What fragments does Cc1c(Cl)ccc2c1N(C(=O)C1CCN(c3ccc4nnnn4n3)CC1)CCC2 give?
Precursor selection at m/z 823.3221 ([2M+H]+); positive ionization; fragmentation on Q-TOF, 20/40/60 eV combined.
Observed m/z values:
120.081, 14
147.092, 10
356.153, 24
412.165, 100
Collision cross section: 283.0
